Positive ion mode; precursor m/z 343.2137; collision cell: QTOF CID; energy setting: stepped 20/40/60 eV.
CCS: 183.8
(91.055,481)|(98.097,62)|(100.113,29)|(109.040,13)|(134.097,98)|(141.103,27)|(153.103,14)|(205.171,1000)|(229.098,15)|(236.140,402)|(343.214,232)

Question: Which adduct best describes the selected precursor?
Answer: [M+H]+
Question: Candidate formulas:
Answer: C14H29F3N4S (-0.2 ppm), C13H32Cl2N6 (-0.4 ppm), C19H26N4O2 (+2.5 ppm), C11H30N6O4S (+4.4 ppm), C14H26F4N4O (+6.3 ppm); 33 CHNOPSFCl formulas within 10 ppm
Question: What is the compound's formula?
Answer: C19H26N4O2
Question: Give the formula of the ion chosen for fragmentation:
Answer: C19H27N4O2+
Question: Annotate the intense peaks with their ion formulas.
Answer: 236.140 C12H18N3O2+, 205.171 C13H21N2+, 134.097 C9H12N+, 98.097 C6H12N+, 91.055 C7H7+
Question: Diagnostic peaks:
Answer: 91.055 = benzyl/tropylium
Question: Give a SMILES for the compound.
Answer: Cc1noc(C)c1NC(=O)N1CCN(Cc2ccccc2)C(C)(C)C1
